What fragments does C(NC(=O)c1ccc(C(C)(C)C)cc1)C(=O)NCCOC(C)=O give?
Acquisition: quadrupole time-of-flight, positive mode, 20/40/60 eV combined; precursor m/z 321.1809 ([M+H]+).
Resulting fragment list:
**intense (30-100%)** 161.097
**moderate (5-30%)** 105.071	118.079	146.073	218.118
**faint (0-5%)** 87.044	91.055	104.071	117.071	133.102	261.160
